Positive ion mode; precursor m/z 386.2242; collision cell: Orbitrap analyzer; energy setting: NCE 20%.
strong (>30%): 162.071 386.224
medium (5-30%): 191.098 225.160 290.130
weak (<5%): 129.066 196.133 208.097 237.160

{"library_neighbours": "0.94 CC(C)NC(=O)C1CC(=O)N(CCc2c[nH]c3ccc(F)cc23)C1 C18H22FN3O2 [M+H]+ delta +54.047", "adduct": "[M+H]+", "formula": "C22H28FN3O2", "precursor_ion": "C22H29FN3O2+", "fragments": "290.130 C15H17FN3O2+, 225.160 C12H21N2O2+, 196.133 C11H18NO2+, 191.098 C11H12FN2+, 162.071 C10H9FN+", "class": "Indoles", "smiles": "O=C(NC1CCCCCC1)C1CC(=O)N(CCc2c[nH]c3ccc(F)cc23)C1"}
